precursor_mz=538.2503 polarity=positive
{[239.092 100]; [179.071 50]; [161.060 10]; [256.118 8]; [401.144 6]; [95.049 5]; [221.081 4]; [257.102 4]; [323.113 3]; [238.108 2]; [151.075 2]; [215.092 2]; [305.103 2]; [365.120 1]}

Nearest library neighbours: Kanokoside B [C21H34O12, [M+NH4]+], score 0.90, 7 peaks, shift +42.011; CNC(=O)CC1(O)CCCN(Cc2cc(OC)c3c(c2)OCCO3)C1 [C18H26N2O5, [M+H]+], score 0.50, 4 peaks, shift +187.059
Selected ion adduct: [M+NH4]+
What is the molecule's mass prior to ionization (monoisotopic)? 520.2156
Assigned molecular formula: C23H36O13
Fragmentation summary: 401.144 C18H25O10+; 257.102 C12H17O6+; 239.092 C12H15O5+; 221.081 C12H13O4+; 179.071 C10H11O3+; 161.060 C10H9O2+; 95.049 C6H7O+
Compound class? Prenol lipids / Terpene glycosides
Biosynthesis-based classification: Terpenoids / Monoterpenoids / Iridoids monoterpenoids
Structure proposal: CC(=O)OCC1(O)C(O)CC2C(COC3OC(CO)C(O)C(O)C3O)=COC(OC(=O)CC(C)C)C21
What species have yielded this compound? Viburnum suspensum
Instrument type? Orbitrap ID-X
Energy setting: 15% (normalized)
